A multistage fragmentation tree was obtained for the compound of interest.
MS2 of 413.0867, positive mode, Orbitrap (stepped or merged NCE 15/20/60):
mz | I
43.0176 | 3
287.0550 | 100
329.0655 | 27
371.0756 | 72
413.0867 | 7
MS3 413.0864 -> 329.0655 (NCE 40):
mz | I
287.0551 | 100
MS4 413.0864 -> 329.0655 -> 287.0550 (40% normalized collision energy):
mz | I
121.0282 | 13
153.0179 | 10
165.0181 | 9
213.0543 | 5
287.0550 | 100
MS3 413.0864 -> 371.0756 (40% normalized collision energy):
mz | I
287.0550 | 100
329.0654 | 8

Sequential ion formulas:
C21H17O9+ -(C4H4O2)-> C17H13O7+ -(C2H2O)-> C15H11O6+
C21H17O9+ -(C2H2O)-> C19H15O8+
1. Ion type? [M+H]+
2. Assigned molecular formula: C21H16O9
3. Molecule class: Phenylpropanoids and polyketides > Flavonoids
4. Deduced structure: CC(=O)Oc1ccc(-c2oc3cc(OC(C)=O)cc(O)c3c(=O)c2OC(C)=O)cc1
5. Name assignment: 3,7,4'-Tri-O-Acetyl Kaempferol
